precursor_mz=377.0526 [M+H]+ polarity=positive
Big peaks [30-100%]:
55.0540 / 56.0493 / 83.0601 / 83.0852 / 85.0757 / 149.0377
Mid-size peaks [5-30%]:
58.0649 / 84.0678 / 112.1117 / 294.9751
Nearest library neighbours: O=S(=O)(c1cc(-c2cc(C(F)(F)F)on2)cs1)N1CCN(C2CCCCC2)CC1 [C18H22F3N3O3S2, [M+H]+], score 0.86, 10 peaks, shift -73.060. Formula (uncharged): C14H21BrN2O3S. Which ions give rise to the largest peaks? 149.0377 C4H9N2O2S+; 85.0757 C4H9N2+; 83.0601 C4H7N2+; 56.0493 C3H6N+; 55.0540 C4H7+. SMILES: O=S(=O)(c1ccc(Br)o1)N1CCN(C2CCCCC2)CC1. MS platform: Orbitrap ID-X. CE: NCE 45%.
